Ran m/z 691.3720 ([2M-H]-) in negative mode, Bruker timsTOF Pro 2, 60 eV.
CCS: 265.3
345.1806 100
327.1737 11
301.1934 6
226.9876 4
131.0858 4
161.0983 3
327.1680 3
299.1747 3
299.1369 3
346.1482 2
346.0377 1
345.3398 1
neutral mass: 346.1893
formula: C19H26N2O4
fragments: 345.1806 C19H25N2O4-, 301.1934 C18H25N2O2-, 131.0858 C10H11-
smiles: O=C(CN1CCCC1C(=O)O)NCC1(c2ccccc2)CCOCC1
